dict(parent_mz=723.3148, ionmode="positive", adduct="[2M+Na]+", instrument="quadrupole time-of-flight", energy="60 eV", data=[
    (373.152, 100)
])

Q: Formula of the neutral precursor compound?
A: C21H22N2O3
Q: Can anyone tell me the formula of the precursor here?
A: C42H44N4NaO6+
Q: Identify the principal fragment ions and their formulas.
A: 373.152 C21H22N2NaO3+
